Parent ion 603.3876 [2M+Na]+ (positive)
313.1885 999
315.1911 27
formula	C17H26N2O2
fragments	313.1885 C17H26N2NaO2+
instrument	Bruker timsTOF Pro 2
collision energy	stepped 20/40/60 eV
ccs	246.0
